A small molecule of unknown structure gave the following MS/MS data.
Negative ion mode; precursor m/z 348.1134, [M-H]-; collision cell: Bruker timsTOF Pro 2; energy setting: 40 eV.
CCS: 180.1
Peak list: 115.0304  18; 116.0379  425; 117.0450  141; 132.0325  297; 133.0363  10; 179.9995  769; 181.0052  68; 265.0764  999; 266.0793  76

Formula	C15H19N5O3S
Smiles	O=C(NC1CC1)N1CCN(S(=O)(=O)c2c[nH]c3ncccc23)CC1
